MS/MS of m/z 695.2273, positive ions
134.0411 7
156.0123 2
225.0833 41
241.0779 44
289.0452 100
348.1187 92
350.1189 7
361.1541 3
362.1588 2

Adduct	[2M+H]+
Neutral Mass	347.1104
Formula	C17H18FN3O2S
Instrument	Bruker timsTOF Pro 2
Collision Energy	20/40/60 eV combined
Ccs	249.4
